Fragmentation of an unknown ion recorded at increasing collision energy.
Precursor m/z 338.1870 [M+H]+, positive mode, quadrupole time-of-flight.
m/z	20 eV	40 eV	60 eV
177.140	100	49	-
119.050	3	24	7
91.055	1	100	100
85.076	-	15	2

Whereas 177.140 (C11H17N2+) is the most intense fragment under gentle conditions, 91.055 (C7H7+) prevails under harsh ones.
Base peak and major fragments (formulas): 177.140 C11H17N2+; 119.050 C8H7O+; 91.055 C7H7+; 85.076 C4H9N2+
Suggest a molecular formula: C20H23N3O2
Structure, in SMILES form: O=C(NC1COc2ccccc21)N1CCN(Cc2ccccc2)CC1
